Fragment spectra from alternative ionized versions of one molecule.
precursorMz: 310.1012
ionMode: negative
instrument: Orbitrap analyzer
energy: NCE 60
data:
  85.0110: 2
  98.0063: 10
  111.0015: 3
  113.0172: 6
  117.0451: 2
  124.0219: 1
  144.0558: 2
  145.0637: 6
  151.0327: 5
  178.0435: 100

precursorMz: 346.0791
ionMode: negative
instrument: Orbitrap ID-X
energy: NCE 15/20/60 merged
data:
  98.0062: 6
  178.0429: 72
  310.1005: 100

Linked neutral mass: 311.1085 from 310.1012 as [M-H]-; 311.1097 from 346.0791 as [M+Cl]-
1. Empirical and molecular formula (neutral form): C17H17N3OS
2. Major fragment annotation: from the [M+Cl]- precursor, 310.1005 C17H16N3OS-
3. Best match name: N-[2-METHYL-5-(1H-PYRAZOL-5-YL)THIOPHEN-3-YL]-3-PHENYLPROPANAMIDE
4. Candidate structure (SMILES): Cc1sc(-c2ccn[nH]2)cc1NC(=O)CCc1ccccc1
